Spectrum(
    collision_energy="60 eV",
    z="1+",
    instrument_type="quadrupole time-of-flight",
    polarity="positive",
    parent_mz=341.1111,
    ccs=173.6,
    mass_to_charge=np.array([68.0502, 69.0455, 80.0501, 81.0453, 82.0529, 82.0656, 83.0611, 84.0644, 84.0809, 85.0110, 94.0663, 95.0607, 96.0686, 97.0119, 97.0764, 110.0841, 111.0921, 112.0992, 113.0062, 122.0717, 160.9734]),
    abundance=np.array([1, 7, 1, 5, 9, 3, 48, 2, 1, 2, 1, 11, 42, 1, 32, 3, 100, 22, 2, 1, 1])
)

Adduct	[M+H]+
Formula	C14H20N4O2S2
Groups	tertiary amine, sulfonamide, piperazine, thiophene, imidazole
Name	1-ethyl-2-(1H-imidazol-2-yl)-4-[(5-methylthiophen-2-yl)sulfonyl]piperazine
Smiles	CCN1CCN(S(=O)(=O)c2ccc(C)s2)CC1c1ncc[nH]1
